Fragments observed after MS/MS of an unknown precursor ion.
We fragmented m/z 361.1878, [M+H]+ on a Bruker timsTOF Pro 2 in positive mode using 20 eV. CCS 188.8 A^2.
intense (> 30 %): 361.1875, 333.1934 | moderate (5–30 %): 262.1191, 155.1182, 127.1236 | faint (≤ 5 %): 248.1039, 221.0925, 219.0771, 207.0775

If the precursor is [M+H]+, then M = 361.1878 - 1.0073 = 360.1805 Da.
10 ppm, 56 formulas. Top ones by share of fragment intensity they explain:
C11H24N10O2S +0.2 ppm, 100%
C18H24N4O4 +2.1 ppm, 100%
C16H26F2N4OS +2.7 ppm, 100%
C13H25ClN8O2 +4.5 ppm, 100%
Tied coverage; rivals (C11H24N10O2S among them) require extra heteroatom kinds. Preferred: C18H24N4O4, +2.1 ppm, RDBE 9.
How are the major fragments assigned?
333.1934 C17H25N4O3+, loss of carbon monoxide (CO)
262.1191 C13H16N3O3+, loss of C5H9NO
219.0771 C11H11N2O3+, loss of C7H14N2O
155.1182 C8H15N2O+, loss of C10H10N2O3
127.1236 C7H15N2+, loss of C11H10N2O4
Assign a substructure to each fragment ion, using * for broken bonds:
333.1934 *NCCN(Cc1nc2cc(OC)c(OC)cc2c(=O)[nH]1)C(*)C(C)C
262.1191 *CCN(*)Cc1nc2cc(OC)c(OC)cc2c(=O)[nH]1
219.0771 *Cc1nc2cc(OC)c(OC)cc2c(=O)[nH]1
155.1182 *CN1CCNC(=O)C1C(C)C
Our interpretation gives 6,7-dimethoxy-2-{[3-oxo-2-(propan-2-yl)piperazin-1-yl]methyl}-3,4-dihydroquinazolin-4-one (C18H24N4O4): COc1cc2nc(CN3CCNC(=O)C3C(C)C)[nH]c(=O)c2cc1OC
